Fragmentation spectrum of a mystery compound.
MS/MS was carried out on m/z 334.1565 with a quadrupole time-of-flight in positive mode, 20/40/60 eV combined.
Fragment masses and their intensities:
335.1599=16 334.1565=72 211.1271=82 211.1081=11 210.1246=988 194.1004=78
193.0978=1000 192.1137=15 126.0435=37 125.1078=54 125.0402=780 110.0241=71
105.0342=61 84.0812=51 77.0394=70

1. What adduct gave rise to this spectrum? [M+H]+
2. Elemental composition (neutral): C17H20FN3O3
3. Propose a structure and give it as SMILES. Cc1nc(C(C)(C)C)[nH]c(=O)c1C(=O)NCc1ccc(O)c(F)c1
